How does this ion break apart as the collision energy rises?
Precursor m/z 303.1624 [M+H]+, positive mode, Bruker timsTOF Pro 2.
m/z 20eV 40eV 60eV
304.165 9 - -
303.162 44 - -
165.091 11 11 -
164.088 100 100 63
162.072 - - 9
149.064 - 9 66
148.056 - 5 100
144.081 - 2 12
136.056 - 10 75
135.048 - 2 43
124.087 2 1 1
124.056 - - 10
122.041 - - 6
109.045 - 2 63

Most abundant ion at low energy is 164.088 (C10H11FN+); at high energy it is 148.056 (C9H7FN+).
FRAGMENTS: 164.088 C10H11FN+; 149.064 C9H8FN+; 148.056 C9H7FN+; 136.056 C8H7FN+; 135.048 C8H6FN+; 124.056 C7H7FN+; 109.045 C7H6F+
FORMULA: C16H19FN4O
SMILES: Cc1cc(NC(=O)CN2CCCc3cc(F)ccc32)n(C)n1
